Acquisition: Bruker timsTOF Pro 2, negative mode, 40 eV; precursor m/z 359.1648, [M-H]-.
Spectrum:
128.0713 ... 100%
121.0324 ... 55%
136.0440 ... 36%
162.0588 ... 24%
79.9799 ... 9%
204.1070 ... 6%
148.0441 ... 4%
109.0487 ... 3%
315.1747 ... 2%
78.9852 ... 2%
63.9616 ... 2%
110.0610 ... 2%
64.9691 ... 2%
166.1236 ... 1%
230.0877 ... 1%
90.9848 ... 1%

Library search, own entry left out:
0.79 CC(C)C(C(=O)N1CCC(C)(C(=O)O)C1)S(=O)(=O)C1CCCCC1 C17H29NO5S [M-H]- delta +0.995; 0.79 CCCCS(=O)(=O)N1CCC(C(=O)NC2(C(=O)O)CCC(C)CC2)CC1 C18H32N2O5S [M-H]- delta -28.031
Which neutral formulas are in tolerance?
C16H28N2O5S (+0.5 ppm), C14H30F2N2O2S2 (+1.1 ppm), C14H31ClFN2O3P (-6.7 ppm), C10H26FN6O5P (+9.6 ppm); 67 CHNOPSFCl formulas within 10 ppm
Chemical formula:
C16H28N2O5S
Which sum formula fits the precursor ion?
C16H27N2O5S-
Determine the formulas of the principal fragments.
136.0440 C4H10NO2S-, 128.0713 C6H10NO2-, 121.0324 C4H9O2S-
Structure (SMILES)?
C1CC(C(=O)N2CCCCC2C(=O)O)CCN1S(=O)(=O)CCCC
